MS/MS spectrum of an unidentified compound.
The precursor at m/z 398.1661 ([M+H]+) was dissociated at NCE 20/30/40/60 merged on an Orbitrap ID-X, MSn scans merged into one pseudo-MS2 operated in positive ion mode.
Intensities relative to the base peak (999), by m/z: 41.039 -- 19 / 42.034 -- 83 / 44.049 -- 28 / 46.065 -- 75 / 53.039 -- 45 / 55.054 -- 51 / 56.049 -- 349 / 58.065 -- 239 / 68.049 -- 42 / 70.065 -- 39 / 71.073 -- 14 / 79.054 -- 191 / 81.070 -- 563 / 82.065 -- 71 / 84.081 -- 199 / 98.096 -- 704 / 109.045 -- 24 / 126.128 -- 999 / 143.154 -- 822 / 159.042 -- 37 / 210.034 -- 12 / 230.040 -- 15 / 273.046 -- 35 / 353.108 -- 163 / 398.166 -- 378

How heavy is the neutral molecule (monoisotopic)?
397.1589
Which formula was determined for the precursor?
C17H22F6N3O+
Loss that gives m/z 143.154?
C9H3F6NO
Molecular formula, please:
C17H21F6N3O
Canonical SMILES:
CN(C)C1CCCCC1NC(=O)Nc1cc(C(F)(F)F)cc(C(F)(F)F)c1
